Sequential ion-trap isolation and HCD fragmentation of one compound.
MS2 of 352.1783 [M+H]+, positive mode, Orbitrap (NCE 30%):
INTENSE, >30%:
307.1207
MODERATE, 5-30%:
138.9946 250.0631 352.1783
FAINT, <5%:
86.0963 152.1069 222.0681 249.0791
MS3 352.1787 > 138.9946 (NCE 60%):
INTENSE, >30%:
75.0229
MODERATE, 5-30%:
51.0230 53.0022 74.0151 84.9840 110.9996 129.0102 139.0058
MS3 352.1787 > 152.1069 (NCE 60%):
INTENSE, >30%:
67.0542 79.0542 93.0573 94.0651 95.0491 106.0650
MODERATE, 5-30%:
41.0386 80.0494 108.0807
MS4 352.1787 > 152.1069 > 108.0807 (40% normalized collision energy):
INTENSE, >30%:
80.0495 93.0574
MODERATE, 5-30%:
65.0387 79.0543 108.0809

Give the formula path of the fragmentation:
C18H27ClN3O2+ -(C11H23N3O)-> C7H4ClO+
C18H27ClN3O2+ -(C9H13ClN2O)-> C9H14NO+ -(C2H4O)-> C7H10N+
FORMULA	C18H26ClN3O2
SMILES	CN(C)CCCNC(=O)C1CCN(C(=O)c2ccccc2Cl)CC1
